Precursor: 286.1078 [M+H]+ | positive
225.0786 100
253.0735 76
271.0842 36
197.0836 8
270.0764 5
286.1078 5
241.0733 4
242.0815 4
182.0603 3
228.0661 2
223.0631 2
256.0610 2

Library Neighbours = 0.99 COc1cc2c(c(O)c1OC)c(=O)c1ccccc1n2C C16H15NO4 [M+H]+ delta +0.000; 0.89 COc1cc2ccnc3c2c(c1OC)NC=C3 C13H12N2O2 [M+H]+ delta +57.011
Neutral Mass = 285.1001
Formula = C16H15NO4
Fragments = 271.0842 C15H13NO4+, 270.0764 C15H12NO4+, 253.0735 C15H11NO3+, 225.0786 C14H11NO2+, 197.0836 C13H11NO+
Class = Benzoquinolines
Smiles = COc1cc2c(c(OC)c1O)c(=O)c1ccccc1n2C
Instrument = Orbitrap ID-X
Collision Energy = NCE 45%
